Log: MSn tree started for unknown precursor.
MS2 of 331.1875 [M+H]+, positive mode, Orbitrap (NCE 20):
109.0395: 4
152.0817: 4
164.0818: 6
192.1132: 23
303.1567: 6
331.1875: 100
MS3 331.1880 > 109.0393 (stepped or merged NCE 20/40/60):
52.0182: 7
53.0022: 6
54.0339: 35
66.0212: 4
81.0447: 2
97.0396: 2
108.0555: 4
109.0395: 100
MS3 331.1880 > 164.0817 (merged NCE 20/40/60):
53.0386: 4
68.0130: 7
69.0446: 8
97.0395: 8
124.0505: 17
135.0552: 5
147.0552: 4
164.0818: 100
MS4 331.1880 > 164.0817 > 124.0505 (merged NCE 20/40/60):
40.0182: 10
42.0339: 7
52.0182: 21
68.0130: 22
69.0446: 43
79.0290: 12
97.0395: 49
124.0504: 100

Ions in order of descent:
C16H23N6O2+ -(C11H18N4O)-> C5H5N2O+
C16H23N6O2+ -(C8H13N3O)-> C8H10N3O+ -(C3H4)-> C5H6N3O+
formula: C16H22N6O2
smiles: N1(c2nccnc2OCC)CCC(N(C)C(=O)c2ccnn2C)C1
name: N~5~-[1-(3-ETHOXY-2-PYRAZINYL)TETRAHYDRO-1H-PYRROL-3-YL]-N~5~,1-DIMETHYL-1H-PYRAZOLE-5-CARBOXAMIDE
